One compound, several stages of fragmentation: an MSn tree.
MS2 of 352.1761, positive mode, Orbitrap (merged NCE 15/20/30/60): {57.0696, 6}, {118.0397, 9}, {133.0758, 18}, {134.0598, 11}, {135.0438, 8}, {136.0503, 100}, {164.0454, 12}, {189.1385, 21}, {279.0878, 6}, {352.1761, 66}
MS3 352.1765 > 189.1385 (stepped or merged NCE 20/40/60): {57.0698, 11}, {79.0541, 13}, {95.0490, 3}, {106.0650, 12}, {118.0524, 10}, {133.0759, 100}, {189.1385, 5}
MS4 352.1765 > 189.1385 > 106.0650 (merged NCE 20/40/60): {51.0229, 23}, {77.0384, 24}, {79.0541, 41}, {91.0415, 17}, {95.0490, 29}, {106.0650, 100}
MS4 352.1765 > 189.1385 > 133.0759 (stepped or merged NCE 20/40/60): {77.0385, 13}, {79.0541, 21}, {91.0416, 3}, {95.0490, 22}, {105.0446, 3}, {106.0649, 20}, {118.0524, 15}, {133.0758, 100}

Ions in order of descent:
C19H22N5O2+ -(C7H5N3O2)-> C12H17N2+ -(C5H9N)-> C7H8N+
C19H22N5O2+ -(C7H5N3O2)-> C12H17N2+ -(C4H8)-> C8H9N2+
1. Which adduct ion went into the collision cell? [M+H]+
2. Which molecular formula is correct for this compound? C19H21N5O2
3. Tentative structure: Cc1cc(C(=O)NCC(C)C)ccc1NC(=O)c1ccc2[nH]ncc2n1
